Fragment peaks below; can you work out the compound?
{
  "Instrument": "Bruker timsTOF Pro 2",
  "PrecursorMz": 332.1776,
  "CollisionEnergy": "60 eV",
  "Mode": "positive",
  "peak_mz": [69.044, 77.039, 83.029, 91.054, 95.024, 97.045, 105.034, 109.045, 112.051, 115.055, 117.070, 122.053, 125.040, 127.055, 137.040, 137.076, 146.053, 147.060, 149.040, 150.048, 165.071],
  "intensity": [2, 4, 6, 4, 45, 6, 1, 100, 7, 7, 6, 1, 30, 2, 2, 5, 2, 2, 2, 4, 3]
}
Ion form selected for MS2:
[M+H]+
What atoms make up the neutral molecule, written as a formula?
C18H22FN3O2
SMILES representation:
CC(C)(C)n1cc(C(=O)NC2CCCOc3ccc(F)cc32)cn1
